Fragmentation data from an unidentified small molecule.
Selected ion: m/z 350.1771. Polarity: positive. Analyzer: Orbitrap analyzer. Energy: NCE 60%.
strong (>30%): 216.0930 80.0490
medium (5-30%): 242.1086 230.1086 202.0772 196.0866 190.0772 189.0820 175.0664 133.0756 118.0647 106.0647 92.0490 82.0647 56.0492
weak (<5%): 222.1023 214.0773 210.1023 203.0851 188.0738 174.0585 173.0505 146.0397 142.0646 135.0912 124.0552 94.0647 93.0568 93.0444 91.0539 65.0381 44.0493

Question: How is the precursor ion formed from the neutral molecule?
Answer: [M+H]+
Question: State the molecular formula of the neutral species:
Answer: C20H20FN5
Question: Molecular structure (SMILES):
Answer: Fc1c(-c2ccccc2)ncnc1N1CCN(Cc2ccncc2)CC1
